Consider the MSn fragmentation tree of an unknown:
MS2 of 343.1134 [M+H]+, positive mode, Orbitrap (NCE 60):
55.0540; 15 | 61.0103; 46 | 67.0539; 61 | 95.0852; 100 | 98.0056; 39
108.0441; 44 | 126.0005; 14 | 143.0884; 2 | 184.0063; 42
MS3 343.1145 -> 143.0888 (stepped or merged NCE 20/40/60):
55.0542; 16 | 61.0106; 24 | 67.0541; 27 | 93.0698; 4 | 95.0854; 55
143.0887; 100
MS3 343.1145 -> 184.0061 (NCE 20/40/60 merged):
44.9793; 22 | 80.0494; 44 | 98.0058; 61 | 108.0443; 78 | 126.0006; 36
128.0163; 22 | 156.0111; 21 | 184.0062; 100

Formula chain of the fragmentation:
C15H23N2O3S2+ -(C7H8N2O3S)-> C8H15S+
C15H23N2O3S2+ -(C8H17NS)-> C7H6NO3S+
Neutral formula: C15H22N2O3S2. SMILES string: CSCC1CCC(NC(=O)c2ncccc2S(C)(=O)=O)CC1.
